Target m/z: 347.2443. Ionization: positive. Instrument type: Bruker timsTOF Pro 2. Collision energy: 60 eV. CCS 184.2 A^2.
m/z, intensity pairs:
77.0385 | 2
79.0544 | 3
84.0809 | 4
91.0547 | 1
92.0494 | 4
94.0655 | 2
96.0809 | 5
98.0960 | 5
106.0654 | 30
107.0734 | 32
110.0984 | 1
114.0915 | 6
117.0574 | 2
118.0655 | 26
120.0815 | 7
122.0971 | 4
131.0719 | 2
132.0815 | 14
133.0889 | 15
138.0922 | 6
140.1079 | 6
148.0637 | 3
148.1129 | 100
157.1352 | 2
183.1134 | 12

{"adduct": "[M+H]+", "formula": "C19H30N4O2", "name": "3-({hexahydro-1H-pyrrolo[2,1-c][1,4]oxazin-3-yl}methyl)-1-[2-methyl-1-(3-methylpyridin-2-yl)propyl]urea", "smiles": "Cc1cccnc1C(NC(=O)NCC1CN2CCCC2CO1)C(C)C"}
